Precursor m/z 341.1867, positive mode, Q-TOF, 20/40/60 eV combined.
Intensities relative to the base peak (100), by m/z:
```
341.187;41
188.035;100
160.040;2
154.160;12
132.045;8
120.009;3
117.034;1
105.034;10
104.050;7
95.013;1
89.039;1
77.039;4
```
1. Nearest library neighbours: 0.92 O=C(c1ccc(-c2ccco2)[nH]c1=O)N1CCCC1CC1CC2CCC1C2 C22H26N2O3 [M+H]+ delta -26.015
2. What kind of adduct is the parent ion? [M+H]+
3. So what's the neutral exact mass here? 340.1787
4. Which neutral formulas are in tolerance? C13H24N8OS (+0.1 ppm), C20H24N2O3 (+2.1 ppm), C19H29ClO3 (-3.2 ppm), C12H29ClN6OS (-5.2 ppm), C20H27ClF2 (+7.3 ppm); 41 CHNOPSFCl formulas within 10 ppm
5. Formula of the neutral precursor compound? C20H24N2O3
6. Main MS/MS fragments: 188.035 C10H6NO3+; 154.160 C10H20N+; 132.045 C8H6NO+; 105.034 C7H5O+; 104.050 C7H6N+; 77.039 C6H5+
7. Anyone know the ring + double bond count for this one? 10
8. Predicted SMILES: O=C(c1ccc(-c2ccco2)[nH]c1=O)N1CCC2(CCCCC2)CC1
